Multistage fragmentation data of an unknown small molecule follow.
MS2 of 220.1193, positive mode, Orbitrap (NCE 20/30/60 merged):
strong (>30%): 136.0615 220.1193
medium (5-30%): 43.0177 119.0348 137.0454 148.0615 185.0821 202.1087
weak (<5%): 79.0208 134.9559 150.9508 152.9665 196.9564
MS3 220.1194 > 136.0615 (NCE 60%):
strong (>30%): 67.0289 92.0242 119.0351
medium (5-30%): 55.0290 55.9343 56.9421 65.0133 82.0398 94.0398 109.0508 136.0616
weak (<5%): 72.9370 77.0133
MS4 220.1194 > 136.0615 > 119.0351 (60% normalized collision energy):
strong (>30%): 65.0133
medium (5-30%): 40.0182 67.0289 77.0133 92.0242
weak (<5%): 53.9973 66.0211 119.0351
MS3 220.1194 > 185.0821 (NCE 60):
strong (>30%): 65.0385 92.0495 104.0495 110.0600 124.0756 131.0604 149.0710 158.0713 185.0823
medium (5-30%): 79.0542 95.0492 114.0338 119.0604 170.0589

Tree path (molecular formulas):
C10H14N5O+ -(C5H8O)-> C5H6N5+ -(H3N)-> C5H3N4+
C10H14N5O+ -(H5NO)-> C10H9N4+
- Adduct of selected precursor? [M+H]+
- Formula: C10H13N5O
- Which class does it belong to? Imidazopyrimidines
- Identify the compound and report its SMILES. CC(=CCNc1ncnc2nc[nH]c12)CO
- What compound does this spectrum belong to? trans-Zeatin
